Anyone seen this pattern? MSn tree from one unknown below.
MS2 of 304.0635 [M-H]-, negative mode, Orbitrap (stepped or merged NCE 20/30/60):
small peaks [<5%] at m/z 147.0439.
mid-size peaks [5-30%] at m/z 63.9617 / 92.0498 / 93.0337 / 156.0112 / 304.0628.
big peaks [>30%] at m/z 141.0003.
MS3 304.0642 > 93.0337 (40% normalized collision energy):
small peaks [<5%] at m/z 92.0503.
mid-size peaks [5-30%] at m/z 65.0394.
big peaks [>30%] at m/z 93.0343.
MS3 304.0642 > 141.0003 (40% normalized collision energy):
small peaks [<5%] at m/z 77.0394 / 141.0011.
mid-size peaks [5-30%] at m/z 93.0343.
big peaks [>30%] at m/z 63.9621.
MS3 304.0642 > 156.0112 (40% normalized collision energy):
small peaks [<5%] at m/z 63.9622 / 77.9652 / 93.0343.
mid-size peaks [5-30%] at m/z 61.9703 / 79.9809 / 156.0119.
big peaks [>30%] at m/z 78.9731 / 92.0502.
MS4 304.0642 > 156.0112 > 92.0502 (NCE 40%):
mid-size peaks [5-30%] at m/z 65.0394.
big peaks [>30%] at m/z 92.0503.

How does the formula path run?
C15H14NO4S- -(C9H8O2)-> C6H6NO2S-
Q: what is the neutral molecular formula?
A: C15H15NO4S
Q: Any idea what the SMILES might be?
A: O=C(O)C(Cc1ccccc1)NS(=O)(=O)c1ccccc1
